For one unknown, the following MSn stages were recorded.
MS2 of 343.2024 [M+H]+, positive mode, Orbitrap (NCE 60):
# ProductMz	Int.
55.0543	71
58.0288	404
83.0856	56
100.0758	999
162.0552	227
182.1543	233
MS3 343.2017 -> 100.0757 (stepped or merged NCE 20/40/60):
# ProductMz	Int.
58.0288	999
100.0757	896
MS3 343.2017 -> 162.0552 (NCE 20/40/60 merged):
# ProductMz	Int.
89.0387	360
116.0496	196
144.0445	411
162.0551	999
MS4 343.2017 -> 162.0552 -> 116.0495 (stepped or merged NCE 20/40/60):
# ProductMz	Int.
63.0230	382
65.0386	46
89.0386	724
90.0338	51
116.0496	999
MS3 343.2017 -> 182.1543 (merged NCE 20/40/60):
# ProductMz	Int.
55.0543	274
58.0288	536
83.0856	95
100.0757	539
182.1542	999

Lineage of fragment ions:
C20H27N2O3+ -(C15H17NO2)-> C5H10NO+
C20H27N2O3+ -(C11H19NO)-> C9H8NO2+ -(CH2O2)-> C8H6N+
C20H27N2O3+ -(C9H7NO2)-> C11H20NO+
- Top-ranked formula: C20H26N2O3
- Likely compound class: Quinolones and derivatives
- 2D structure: CN(C(=O)CCCOc1ccc2[nH]c(=O)ccc2c1)C1CCCCC1
- What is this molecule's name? cilostamide
